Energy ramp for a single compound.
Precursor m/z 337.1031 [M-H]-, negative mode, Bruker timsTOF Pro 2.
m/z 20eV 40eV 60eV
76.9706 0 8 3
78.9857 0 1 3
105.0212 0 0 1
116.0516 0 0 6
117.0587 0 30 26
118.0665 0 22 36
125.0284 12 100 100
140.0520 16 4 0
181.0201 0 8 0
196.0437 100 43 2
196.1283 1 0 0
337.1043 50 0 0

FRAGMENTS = 196.0437 C9H10NO2S-, 140.0520 C7H7FNO-, 118.0665 C8H8N-, 117.0587 C8H7N-
FORMULA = C16H19FN2O3S
SMILES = O=S(C)(=O)Nc1ccc(C(C)Nc2cc(F)ccc2OC)cc1
